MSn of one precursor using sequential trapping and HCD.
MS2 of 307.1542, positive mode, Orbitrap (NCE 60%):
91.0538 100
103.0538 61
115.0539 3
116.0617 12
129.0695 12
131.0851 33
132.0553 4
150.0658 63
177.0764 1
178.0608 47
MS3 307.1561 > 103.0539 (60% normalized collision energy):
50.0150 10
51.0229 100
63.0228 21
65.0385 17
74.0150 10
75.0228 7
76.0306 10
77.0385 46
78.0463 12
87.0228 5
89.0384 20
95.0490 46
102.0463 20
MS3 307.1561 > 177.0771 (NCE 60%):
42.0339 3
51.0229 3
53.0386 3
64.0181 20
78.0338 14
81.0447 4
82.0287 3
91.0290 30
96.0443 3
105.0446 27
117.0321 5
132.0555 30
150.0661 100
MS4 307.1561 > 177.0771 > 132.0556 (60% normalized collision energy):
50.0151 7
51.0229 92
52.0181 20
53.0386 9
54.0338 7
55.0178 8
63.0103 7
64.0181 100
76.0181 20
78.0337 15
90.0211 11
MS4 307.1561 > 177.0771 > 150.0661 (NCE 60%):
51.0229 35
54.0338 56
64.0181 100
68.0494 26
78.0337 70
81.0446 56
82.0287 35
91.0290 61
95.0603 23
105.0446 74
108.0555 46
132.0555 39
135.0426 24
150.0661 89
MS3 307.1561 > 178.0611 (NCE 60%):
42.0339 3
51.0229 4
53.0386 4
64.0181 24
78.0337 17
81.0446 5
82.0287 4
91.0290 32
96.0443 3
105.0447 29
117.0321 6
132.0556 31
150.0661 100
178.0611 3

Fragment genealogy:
C18H19N4O+ -(C10H12N4O)-> C8H7+
C18H19N4O+ -(C10H10)-> C8H9N4O+ -(CH3NO)-> C7H6N3+
C18H19N4O+ -(C10H10)-> C8H9N4O+ -(CHN)-> C7H8N3O+
adduct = [M+H]+
formula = C18H18N4O
smiles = c12nccc(C(=O)NC3(c4ccccc4)CCC3)c1ncn2C
